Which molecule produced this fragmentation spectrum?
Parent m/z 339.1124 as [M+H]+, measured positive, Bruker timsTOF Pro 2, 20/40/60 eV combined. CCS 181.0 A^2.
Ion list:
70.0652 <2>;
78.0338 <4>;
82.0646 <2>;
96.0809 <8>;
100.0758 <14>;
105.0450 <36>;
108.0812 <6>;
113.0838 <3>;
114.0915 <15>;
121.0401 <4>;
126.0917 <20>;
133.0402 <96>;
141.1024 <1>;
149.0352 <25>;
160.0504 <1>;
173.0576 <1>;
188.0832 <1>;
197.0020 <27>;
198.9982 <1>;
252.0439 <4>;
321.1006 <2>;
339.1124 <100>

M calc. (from [M+H]+): 339.1124 - 1.0073 = 338.1051 Da
formula_candidates=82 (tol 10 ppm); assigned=C14H18N4O4S; error=+0.7 ppm; rdbe=8
Assigned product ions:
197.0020 C7H5N2O3S+, loss of C7H14N2O
133.0402 C7H5N2O+, loss of C7H14N2O3S
126.0917 C7H12NO+, loss of C7H7N3O3S
114.0915 C6H12NO+, loss of C8H7N3O3S
105.0450 C6H5N2+, loss of C8H14N2O4S
Everything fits 5-({3-[(3R)-3-hydroxypyrrolidin-1-yl]azetidin-1-yl}sulfonyl)-2,3-dihydro-1H-1,3-benzodiazol-2-one, C14H18N4O4S, SMILES O=c1[nH]c2ccc(S(=O)(=O)N3CC(N4CCC(O)C4)C3)cc2[nH]1.
